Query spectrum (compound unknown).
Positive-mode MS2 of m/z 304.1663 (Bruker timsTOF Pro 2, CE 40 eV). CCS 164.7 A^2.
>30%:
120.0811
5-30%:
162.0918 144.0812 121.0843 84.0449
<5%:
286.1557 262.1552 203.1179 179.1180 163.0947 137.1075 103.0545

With [M+H]+ as the ion type, we get M = 304.1663 - 1.0073 = 303.1590.
Only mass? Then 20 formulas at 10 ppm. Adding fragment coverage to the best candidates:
C16H21N3O3 +2.4 ppm, 93%
C10H22N7O2P +5.8 ppm, 88%
C9H18FN9O2 +7.5 ppm, 93%
Parsimony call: C16H21N3O3 (+2.4 ppm, RDBE 8) beats C9H18FN9O2, which covers the fragments equally but needs more heteroatom kinds.
Proposed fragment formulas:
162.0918 C10H12NO+, loss of C6H10N2O2
144.0812 C10H10N+, loss of C6H12N2O3
137.1075 C8H13N2+, loss of C8H9NO3
120.0811 C8H10N+, loss of C8H12N2O3
84.0449 C4H6NO+, loss of C12H16N2O2
Rough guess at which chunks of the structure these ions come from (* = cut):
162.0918 *CCc1ccc(NC(C)=O)cc1
137.1075 *NCCc1ccc(N*)cc1
84.0449 *C1CCC(=O)N1
The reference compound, CC(=O)Nc1ccc(CCNC(=O)CC2CCC(=O)N2)cc1, has the formula C16H21N3O3.
